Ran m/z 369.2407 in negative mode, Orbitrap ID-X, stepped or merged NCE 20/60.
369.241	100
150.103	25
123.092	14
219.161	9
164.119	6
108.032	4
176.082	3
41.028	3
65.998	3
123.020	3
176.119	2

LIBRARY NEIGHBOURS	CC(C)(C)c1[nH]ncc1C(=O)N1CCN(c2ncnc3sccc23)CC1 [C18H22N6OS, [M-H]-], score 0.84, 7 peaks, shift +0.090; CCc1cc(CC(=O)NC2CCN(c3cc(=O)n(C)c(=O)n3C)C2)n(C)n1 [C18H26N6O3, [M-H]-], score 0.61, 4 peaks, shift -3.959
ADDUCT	[M-H]-
NEUTRAL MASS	370.2481
FORMULA	C20H30N6O
FRAGMENTS	219.161 C12H19N4-; 176.082 C9H10N3O-; 164.119 C9H14N3-; 150.103 C8H12N3-; 123.092 C7H11N2-
GROUPS	amide, piperazine, pyrazole, pyrimidine
SMILES	Cc1cc(N2CCN(C(=O)c3cn[nH]c3C(C)(C)C)CC2)nc(C(C)C)n1
